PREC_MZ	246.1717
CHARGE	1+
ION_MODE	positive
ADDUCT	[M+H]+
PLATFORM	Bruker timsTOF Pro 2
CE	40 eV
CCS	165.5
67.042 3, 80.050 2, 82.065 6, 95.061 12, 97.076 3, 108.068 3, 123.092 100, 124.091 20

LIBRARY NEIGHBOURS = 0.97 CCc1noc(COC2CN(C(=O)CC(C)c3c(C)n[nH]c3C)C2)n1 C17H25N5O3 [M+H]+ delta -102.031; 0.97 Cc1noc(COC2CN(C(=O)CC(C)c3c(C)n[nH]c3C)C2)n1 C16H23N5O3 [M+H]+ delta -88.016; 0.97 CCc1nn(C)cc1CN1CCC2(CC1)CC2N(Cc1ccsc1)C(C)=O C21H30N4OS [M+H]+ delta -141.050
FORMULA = C13H19N5
PRECURSOR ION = C13H20N5+
RDBE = 7
SMILES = Cc1cnc(C)c(NCc2cn(C)nc2CC)n1
NAME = N-[(3-ethyl-1-methyl-1H-pyrazol-4-yl)methyl]-3,6-dimethylpyrazin-2-amine
